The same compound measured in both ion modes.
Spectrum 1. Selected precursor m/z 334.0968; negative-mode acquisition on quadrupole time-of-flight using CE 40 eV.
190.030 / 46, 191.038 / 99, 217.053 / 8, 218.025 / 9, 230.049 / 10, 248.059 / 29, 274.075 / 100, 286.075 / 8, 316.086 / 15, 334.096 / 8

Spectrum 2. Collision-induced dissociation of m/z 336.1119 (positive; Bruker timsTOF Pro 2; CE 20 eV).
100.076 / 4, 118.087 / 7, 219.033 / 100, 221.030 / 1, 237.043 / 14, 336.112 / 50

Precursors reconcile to 335.1041 from 334.0968 as [M-H]-, 335.1046 from 336.1119 as [M+H]+.
formula	C16H18ClN3O3
fragments	from the [M-H]- precursor, 316.086 C16H15ClN3O2-; 274.075 C14H13ClN3O-; 248.059 C12H11ClN3O-; 230.049 C12H9ClN3-; 191.038 C10H8ClN2-
smiles	Cc1[nH]c(-c2cccc(Cl)c2)nc1C(=O)N(C)C1COCC1O
